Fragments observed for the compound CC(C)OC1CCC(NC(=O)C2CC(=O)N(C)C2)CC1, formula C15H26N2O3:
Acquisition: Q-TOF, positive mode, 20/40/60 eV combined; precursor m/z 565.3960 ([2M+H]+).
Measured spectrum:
100.037 [8]
143.081 [9] (C6H11N2O2+)
143.085 [7]
241.153 [6] (C12H21N2O3+)
283.201 [100] (C15H27N2O3+)
565.389 [6]
